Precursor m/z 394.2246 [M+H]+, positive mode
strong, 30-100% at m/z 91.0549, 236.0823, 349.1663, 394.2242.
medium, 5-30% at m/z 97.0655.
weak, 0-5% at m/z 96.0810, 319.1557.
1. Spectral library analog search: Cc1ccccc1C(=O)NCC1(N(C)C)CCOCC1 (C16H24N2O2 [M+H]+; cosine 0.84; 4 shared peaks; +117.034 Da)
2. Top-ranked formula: C22H27N5O2
3. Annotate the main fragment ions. 349.1663 C20H21N4O2+; 319.1557 C19H19N4O+; 236.0823 C14H10N3O+; 97.0655 C6H9O+; 91.0549 C7H7+
4. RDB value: 12
5. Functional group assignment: amide; tertiary amine; benzene ring; pyridine; pyrazole
6. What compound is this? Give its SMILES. CN(C)C1(CNC(=O)c2cnc3c(cnn3Cc3ccccc3)c2)CCOCC1
7. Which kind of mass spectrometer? Bruker timsTOF Pro 2
8. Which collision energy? 20/40/60 eV combined
9. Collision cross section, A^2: 206.8
